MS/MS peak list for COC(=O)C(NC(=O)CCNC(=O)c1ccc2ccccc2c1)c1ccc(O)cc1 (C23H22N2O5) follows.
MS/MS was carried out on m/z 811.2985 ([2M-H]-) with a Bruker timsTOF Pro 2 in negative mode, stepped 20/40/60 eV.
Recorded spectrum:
MAJOR (above 30% of base peak): m/z 405.1458 [C23H21N2O5-], 241.0993 [C14H13N2O2-]
MODERATE (5-30%): m/z 373.1195 [C22H17N2O4-], 170.0614 [C11H8NO-]
